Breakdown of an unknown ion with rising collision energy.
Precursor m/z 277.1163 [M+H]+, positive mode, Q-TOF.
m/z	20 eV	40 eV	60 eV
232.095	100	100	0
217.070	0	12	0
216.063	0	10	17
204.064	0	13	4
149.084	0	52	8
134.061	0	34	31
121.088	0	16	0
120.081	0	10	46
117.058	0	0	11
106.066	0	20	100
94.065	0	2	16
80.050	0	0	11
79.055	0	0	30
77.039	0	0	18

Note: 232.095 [C11H13F3NO+] is the top peak at low CE, replaced by 106.066 [C7H8N+] once the energy is high.
formula	C12H15F3N2O2
smiles	CCC(Nc1cccc(OCC(F)(F)F)c1)C(N)=O
